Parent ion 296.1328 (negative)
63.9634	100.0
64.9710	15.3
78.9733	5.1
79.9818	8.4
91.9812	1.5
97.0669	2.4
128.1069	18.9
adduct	[M-H]-
formula	C15H23NO3S
precursor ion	C15H22NO3S-
fragments	128.1069 C7H14NO-, 79.9818 H2NO2S-, 78.9733 HNO2S-, 64.9710 HO2S-, 63.9634 O2S-
groups	alcohol, sulfonamide, benzene ring
smiles	Cc1ccccc1CS(=O)(=O)NCC1(O)CCCCC1
name	N-[(1-hydroxycyclohexyl)methyl]-1-(2-methylphenyl)methanesulfonamide
instrument	Bruker timsTOF Pro 2
collision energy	60 eV
ccs	171.7
